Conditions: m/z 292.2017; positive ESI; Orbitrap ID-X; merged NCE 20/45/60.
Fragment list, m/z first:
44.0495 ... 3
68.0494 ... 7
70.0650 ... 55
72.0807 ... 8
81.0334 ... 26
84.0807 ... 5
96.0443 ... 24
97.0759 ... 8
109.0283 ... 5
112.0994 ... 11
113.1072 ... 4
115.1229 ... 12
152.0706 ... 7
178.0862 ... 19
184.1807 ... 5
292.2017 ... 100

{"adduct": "[M+H]+", "neutral_mass": "291.1947", "precursor_ion": "C16H26N3O2+", "fragments": "96.0443 C5H6NO+; 81.0334 C5H5O+; 70.0650 C4H8N+", "diagnostic_ions": "70.0650 = pyrrolinium (proline/pyrrolidine immonium)", "formula": "C16H25N3O2", "rdbe": "6", "groups": "amide; tertiary amine; piperazine; pyrrolidine; furan", "smiles": "CCN1CCN(C2CCN(C(=O)Cc3ccco3)C2)CC1"}
